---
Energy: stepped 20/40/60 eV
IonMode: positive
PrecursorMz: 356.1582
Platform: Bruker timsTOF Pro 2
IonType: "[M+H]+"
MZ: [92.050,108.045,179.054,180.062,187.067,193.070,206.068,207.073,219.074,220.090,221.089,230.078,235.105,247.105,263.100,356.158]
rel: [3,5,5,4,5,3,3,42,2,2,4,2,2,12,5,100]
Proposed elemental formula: C20H19F2N3O. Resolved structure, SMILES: Cc1cc(N2CCC(OCc3ccncc3)C2)c2ccc(F)c(F)c2n1. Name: 7,8-difluoro-2-methyl-4-{3-[(pyridin-4-yl)methoxy]pyrrolidin-1-yl}quinoline.
